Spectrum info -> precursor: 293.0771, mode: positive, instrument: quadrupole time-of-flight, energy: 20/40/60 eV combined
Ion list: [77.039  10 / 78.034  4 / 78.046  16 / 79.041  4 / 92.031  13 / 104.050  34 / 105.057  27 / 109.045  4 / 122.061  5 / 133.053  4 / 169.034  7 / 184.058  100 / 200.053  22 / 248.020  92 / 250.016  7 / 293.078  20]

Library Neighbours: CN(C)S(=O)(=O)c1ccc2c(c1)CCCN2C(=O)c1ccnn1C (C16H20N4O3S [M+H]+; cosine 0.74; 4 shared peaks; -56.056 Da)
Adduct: [M+H]+
Formula: C11H14F2N2O3S
Fragments: 248.020 C9H8F2NO3S+, 184.058 C9H8F2NO+, 104.050 C7H6N+
Smiles: O=S(=O)(c1ccc(N(C)C(=O)C(F)F)cc1)N(C)C
